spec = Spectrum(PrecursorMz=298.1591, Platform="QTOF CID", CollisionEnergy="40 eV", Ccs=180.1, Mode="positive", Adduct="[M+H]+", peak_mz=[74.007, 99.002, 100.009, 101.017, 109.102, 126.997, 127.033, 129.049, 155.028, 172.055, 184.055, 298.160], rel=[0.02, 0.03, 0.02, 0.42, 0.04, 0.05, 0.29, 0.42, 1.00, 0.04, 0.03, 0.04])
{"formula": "C14H23N3O2S", "smiles": "CCNc1ncc(C(=O)NCC2CCCC(C)(C)O2)s1"}
